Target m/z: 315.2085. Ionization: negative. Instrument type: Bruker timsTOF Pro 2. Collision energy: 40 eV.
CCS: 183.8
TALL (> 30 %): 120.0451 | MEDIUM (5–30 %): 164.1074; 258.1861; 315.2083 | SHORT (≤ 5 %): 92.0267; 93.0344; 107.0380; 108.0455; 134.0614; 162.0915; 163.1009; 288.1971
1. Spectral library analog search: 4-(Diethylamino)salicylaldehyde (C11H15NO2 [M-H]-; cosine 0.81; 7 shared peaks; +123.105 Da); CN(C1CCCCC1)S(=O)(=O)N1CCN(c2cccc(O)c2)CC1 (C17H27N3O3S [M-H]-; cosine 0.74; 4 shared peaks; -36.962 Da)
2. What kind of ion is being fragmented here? [M-H]-
3. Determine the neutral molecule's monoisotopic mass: 316.2151
4. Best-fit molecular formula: C19H28N2O2
5. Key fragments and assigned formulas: 258.1861 C17H24NO-; 164.1074 C10H14NO-; 120.0451 C7H6NO-
6. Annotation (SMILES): CC(C)CN(CCCC1(C#N)CCOCC1)c1cccc(O)c1
